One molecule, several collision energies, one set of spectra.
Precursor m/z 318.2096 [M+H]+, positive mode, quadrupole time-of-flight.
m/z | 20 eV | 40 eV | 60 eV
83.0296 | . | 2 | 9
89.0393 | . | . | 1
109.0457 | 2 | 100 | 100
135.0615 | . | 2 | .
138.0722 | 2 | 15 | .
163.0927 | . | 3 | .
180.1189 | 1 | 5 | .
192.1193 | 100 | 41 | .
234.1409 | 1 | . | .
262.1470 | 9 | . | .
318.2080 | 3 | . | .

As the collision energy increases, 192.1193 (C12H15FN+) gives way to 109.0457 (C7H6F+) as the dominant ion.
Determine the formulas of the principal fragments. 192.1193 C12H15FN+; 138.0722 C8H9FN+; 109.0457 C7H6F+
Which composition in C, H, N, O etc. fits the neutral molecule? C17H24FN5
Give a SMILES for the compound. CC(C)(C)n1nnnc1CN(Cc1cccc(F)c1)C1CCC1
